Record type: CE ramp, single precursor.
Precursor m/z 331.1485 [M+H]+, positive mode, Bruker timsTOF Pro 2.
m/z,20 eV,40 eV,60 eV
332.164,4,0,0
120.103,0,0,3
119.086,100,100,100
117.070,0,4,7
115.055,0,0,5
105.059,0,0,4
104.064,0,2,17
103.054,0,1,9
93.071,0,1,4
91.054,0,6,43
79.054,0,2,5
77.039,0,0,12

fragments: 119.086 C9H11+, 104.064 C8H8+, 91.054 C7H7+, 77.039 C6H5+
formula: C18H22N2O2S
name: N-cyclopropyl-3-{[(3,4-dimethylphenyl)methyl]amino}benzene-1-sulfonamide
smiles: Cc1ccc(CNc2cccc(S(=O)(=O)NC3CC3)c2)cc1C
